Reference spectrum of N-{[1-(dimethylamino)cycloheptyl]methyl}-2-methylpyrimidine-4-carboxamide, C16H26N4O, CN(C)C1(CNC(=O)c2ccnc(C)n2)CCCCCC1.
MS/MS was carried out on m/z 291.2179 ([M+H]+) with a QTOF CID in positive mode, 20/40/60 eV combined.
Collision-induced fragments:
strong (>30%): 138.067 [C6H8N3O+] 246.161 [C14H20N3O+] 109.102 [C8H13+] 291.218 [C16H27N4O+] 93.045 [C5H5N2+]
medium (5-30%): 81.071 [C6H9+] 121.040 [C6H5N2O+] 150.067 [C7H8N3O+]
weak (<5%): 79.055 [C6H7+] 67.055 [C5H7+] 120.056 [C6H6N3+]
